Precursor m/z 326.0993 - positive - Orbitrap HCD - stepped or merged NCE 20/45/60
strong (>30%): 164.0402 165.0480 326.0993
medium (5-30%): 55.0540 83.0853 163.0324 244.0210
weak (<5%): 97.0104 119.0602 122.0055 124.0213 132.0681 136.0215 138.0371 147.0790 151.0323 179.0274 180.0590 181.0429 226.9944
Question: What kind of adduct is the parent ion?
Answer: [M+H]+
Question: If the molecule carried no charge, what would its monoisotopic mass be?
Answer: 325.0919
Question: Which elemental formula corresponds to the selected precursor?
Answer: C14H20N3O2S2+
Question: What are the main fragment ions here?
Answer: 165.0480 C8H9N2S+; 164.0402 C8H8N2S+; 163.0324 C8H7N2S+
Question: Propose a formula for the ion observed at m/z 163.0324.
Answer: C8H7N2S+
Question: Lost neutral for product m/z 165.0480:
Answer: C6H11NO2S
Question: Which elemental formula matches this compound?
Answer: C14H19N3O2S2
Question: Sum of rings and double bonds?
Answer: 7
Question: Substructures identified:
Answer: sulfonamide; thiophene; pyrazole
Question: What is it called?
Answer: N-CYCLOHEXYL-4-(1-METHYL-1H-PYRAZOL-5-YL)THIOPHENE-2-SULFONAMIDE
Question: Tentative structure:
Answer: Cn1nccc1-c1csc(S(=O)(=O)NC2CCCCC2)c1
